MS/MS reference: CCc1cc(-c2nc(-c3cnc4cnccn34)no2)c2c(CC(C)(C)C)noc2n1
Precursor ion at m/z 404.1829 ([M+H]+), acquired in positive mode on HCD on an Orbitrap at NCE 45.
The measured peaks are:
big peaks, >30%: [161.046]
mid-size peaks, 5-30%: [404.185 [C21H22N7O2+], 347.114 [C17H13N7O2+], 332.091 [C16H10N7O2+], 207.077, 189.066, 145.051]
small peaks, <5%: [334.107 [C16H12N7O2+], 193.061, 160.062 [C7H6N5+], 106.028, 57.070 [C4H9+]]
